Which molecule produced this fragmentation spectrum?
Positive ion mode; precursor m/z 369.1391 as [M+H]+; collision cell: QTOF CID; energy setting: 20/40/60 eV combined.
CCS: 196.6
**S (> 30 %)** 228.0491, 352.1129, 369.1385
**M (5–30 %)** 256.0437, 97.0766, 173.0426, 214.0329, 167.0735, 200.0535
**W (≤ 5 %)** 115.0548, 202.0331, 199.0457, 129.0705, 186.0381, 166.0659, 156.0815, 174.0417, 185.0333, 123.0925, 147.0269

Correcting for [M+H]+, the parent compound comes out at 369.1391 - 1.0073 = 368.1318 Da.
103 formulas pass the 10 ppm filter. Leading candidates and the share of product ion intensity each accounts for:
C16H21FN4O3S 0.0 ppm, 91%
C10H22FN8O2PS +2.8 ppm, 99%
C13H19F3N4O5 +2.9 ppm, 94%
C19H20N4O2S +3.1 ppm, 99%
C11H16N10O5 +3.6 ppm, 96%
Candidate C19H20N4O2S preferred (+3.1 ppm, RDBE 12); candidates such as C10H22FN8O2PS achieve the same coverage only with more heteroatom kinds.
Fragments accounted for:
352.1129 C19H18N3O2S+, loss of ammonia (H3N)
256.0437 C14H10NO2S+, loss of C5H11N3
228.0491 C13H10NOS+, loss of C6H11N3O
214.0329 C12H8NOS+, loss of C7H13N3O
202.0331 C11H8NOS+, loss of C8H13N3O
200.0535 C12H10NS+, loss of C7H11N3O2
97.0766 C5H9N2+, loss of C14H12N2O2S
Our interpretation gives 2-[2-(4,5-dimethyl-1H-imidazol-1-yl)propanamido]-5-phenylthiophene-3-carboxamide (C19H20N4O2S): Cc1ncn(C(C)C(=O)Nc2sc(-c3ccccc3)cc2C(N)=O)c1C
